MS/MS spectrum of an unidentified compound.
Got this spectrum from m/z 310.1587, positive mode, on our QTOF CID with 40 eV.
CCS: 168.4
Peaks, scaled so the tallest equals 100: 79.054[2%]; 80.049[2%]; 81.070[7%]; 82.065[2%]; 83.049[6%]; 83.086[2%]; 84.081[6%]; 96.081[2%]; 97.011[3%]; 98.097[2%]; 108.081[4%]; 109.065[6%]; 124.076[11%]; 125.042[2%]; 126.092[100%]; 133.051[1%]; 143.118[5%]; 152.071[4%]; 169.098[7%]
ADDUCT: [M+H]+
FORMULA: C15H23N3O2S
SMILES: CC(CNC(=O)N1CCCC(CC(N)=O)C1)c1ccsc1
